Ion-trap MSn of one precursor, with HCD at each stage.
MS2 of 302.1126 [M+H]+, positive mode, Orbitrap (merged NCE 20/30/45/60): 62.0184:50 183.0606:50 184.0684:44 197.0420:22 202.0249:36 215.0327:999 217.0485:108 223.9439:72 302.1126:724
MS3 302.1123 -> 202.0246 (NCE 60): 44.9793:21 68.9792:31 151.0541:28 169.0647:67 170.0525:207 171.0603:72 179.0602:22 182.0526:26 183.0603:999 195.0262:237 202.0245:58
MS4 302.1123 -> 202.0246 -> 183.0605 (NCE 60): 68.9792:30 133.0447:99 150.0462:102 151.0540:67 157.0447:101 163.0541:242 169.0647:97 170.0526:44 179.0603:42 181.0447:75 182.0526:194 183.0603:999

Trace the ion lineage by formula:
C16H17FN3S+ -(C4H10N3)-> C12H7FS+
Formula	C16H16FN3S
Smiles	Fc1ccc(Sc2ccccc2CNC2=NCCN2)cc1
